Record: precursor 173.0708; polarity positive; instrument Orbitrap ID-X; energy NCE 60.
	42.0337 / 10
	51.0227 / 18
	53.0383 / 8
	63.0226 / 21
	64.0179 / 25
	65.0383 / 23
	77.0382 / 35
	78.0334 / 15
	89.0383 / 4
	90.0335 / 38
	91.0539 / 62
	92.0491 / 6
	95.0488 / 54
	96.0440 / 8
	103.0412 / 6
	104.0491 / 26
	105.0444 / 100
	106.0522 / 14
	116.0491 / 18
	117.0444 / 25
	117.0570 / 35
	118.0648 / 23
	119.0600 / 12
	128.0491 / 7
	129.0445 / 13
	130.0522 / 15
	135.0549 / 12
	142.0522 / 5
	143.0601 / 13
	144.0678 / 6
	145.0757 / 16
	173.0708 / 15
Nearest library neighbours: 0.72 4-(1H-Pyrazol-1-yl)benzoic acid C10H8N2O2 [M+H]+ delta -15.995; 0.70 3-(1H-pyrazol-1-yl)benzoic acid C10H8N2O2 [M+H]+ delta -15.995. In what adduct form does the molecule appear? [M+H-H2O]+. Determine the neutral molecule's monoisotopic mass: 190.0742. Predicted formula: C10H10N2O2. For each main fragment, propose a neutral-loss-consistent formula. 145.0757 C9H9N2+; 143.0601 C9H7N2+; 130.0522 C8H6N2+; 117.0444 C7H5N2+; 116.0491 C8H6N+. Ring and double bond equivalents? 7. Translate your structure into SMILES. Cc1cc(C)n2ccc(C(=O)O)c2n1. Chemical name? 2,4-dimethylpyrrolo[1,2-a]pyrimidine-8-carboxylic acid.
